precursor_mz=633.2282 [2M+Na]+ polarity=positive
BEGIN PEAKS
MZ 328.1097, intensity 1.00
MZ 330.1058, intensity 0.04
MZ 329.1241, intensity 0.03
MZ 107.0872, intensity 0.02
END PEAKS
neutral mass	305.1198
formula	C15H19N3O2S
groups	amide; thioether; pyridine
smiles	O=C(Nc1ccccn1)C1CSCN1C(=O)C1CCCC1
instrument	Bruker timsTOF Pro 2
collision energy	20/40/60 eV combined
ccs	246.8
